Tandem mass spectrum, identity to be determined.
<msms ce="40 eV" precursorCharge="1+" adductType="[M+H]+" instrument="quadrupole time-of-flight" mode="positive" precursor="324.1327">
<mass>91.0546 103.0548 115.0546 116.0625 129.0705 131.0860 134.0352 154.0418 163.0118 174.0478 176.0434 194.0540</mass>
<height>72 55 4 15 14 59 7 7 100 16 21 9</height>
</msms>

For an [M+H]+ ion, the uncharged species has mass 324.1327 - 1.0073 = 323.1254 Da.
Candidates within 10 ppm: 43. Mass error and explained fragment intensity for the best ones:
C11H14FN9O2 -0.1 ppm, 100%
C12H18N7O2P -1.7 ppm, 100%
C14H21F3NO2P -2.4 ppm, 99%
C16H16F3N3O +2.7 ppm, 100%
C19H15F2N3 +6.3 ppm, 98%
The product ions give C16H16F3N3O and C11H14FN9O2 the same support; formula: C16H16F3N3O (+2.7 ppm, RDBE 9).
Annotated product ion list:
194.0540 C6H7F3N3O+, loss of C10H10
176.0434 C6H5F3N3+, loss of C10H12O
174.0478 C6H6F2N3O+, loss of C10H11F
163.0118 C5H2F3N2O+, loss of C11H15N
154.0418 C6H5FN3O+, loss of C10H12F2
134.0352 C6H4N3O+, loss of C10H13F3
131.0860 C10H11+, loss of C6H6F3N3O
115.0546 C9H7+, loss of C7H10F3N3O
91.0546 C7H7+, loss of C9H10F3N3O
Possible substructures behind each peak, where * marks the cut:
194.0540 *N(C)C(=O)c1nc[nH]c1C(F)(F)F
163.0118 *C(=O)c1nc[nH]c1C(F)(F)F
134.0352 *CN(C)C(=O)c1nc[nH]c1*
131.0860 *CC1(c2ccccc2)CC1
We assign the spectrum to N-methyl-N-[(1-phenylcyclopropyl)methyl]-5-(trifluoromethyl)-1H-imidazole-4-carboxamide, formula C16H16F3N3O, SMILES CN(CC1(c2ccccc2)CC1)C(=O)c1nc[nH]c1C(F)(F)F.
